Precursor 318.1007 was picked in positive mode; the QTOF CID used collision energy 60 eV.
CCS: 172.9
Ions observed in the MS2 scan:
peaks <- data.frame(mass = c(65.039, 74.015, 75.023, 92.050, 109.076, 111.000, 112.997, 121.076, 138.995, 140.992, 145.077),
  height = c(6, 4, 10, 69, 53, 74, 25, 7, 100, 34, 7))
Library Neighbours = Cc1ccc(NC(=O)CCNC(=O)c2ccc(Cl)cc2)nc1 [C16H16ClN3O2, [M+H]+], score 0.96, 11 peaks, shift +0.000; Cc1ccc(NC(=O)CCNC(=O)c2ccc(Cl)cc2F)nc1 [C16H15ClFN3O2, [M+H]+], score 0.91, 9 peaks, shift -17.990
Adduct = [M+H]+
Formula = C16H16ClN3O2
Precursor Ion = C16H17ClN3O2+
Smiles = Cc1ccc(NC(=O)CCNC(=O)c2ccccc2Cl)nc1
